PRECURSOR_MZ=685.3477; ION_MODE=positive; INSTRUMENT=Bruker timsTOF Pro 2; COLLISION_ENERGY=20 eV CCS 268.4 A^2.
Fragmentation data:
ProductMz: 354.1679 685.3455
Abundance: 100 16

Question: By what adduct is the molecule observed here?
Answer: [2M+Na]+
Question: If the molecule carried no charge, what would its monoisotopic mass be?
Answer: 331.1784
Question: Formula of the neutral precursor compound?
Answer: C19H25NO4
Question: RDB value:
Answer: 8
